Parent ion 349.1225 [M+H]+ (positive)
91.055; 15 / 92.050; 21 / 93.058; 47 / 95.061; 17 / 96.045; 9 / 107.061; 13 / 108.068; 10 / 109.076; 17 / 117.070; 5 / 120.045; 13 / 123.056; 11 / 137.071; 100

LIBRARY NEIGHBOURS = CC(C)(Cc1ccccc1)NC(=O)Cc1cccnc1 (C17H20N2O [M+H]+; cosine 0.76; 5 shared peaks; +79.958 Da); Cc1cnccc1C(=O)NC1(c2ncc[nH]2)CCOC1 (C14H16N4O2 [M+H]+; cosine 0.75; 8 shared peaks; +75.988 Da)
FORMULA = C17H20N2O4S
PRECURSOR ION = C17H21N2O4S+
FRAGMENTS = 137.071 C7H9N2O+; 93.058 C6H7N+; 92.050 C6H6N+
DIAGNOSTIC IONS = 91.055 = benzyl/tropylium
GROUPS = methoxy, sulfonamide, benzene ring, pyridine
SMILES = COc1ccc(C)nc1NS(=O)(=O)c1ccc2c(c1)CC(C)(C)O2
INSTRUMENT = Bruker timsTOF Pro 2
COLLISION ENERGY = 60 eV
CCS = 185.8
